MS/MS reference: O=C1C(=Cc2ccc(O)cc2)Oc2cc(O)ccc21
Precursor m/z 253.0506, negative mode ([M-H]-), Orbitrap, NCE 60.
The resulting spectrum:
s (>30%): 223.0393 [C14H7O3-]; 117.0342 [C8H5O-]; 91.0185 [C6H3O-]. m (5-30%): 224.0472 [C14H8O3-]; 208.0523 [C14H8O2-]; 196.0524 [C13H8O2-]; 195.0445 [C13H7O2-]; 180.0575 [C13H8O-]; 135.0084 [C7H3O3-]; 133.0291 [C8H5O2-]; 93.0342 [C6H5O-]; 41.0029 [C2HO-].
